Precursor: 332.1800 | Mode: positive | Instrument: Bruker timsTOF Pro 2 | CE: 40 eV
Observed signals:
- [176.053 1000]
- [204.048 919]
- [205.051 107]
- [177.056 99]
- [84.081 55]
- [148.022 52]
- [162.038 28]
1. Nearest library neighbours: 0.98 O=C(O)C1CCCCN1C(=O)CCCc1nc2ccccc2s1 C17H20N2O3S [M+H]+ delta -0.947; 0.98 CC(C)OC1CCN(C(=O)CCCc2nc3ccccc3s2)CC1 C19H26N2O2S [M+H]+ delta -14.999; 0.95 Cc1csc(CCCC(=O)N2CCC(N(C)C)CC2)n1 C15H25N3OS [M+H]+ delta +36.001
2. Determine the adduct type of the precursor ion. [M+H]+
3. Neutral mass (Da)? 331.1718
4. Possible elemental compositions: C14H28ClF2NO3 (+0.4 ppm), C18H25N3OS (+2.7 ppm), C17H30ClNOS (-2.8 ppm), C14H25N3O6 (-4.9 ppm); 35 CHNOPSFCl formulas within 10 ppm
5. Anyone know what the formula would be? C18H25N3OS
6. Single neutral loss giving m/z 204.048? C7H16N2
7. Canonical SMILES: CN(C)C1CCN(C(=O)CCCc2nc3ccccc3s2)CC1
8. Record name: 4-(1,3-benzothiazol-2-yl)-1-[4-(dimethylamino)piperidin-1-yl]butan-1-one
